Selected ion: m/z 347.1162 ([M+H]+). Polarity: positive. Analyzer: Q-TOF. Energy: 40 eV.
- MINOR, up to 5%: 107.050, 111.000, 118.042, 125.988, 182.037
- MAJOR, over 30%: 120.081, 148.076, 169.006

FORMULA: C18H19ClN2O3
GROUPS: amide; methoxy; benzene ring; aryl chloride
SMILES: CNC(=O)c1ccc(CN(C)C(=O)c2ccc(Cl)cc2OC)cc1
